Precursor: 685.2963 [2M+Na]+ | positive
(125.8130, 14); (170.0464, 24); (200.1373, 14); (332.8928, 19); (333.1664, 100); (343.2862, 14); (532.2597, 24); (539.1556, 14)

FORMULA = C17H21N3O4
SMILES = c1ccc(OCc2nnc3n2CCC(C(=O)OC)C3)c(OCC)c1
NAME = methyl 3-[(2-ethoxyphenoxy)methyl]-5H,6H,7H,8H-[1,2,4]triazolo[4,3-a]pyridine-7-carboxylate
INSTRUMENT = Bruker timsTOF Pro 2
COLLISION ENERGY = 60 eV
CCS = 247.7
